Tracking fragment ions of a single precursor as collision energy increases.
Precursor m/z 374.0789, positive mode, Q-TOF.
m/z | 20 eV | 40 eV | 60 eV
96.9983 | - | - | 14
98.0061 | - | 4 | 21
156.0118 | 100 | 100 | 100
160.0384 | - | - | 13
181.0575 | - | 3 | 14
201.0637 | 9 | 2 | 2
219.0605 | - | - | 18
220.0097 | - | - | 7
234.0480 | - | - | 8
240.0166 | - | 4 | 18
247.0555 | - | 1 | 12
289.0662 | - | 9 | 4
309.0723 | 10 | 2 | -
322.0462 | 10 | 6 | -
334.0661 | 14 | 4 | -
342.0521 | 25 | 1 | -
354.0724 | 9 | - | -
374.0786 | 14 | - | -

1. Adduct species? [M+H]+
2. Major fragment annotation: 342.0521 C14H11F3N3O2S+, 334.0661 C15H13FN3O3S+, 181.0575 C9H7F2N2+, 160.0384 C9H6NO2+, 156.0118 C6H6NO2S+, 98.0061 C4H4NS+, 96.9983 C4H3NS+
3. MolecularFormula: C15H14F3N3O3S
4. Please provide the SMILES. c1cc(NC(=O)c2csc(COC)n2)c(C(F)(F)F)cc1NC(C)=O
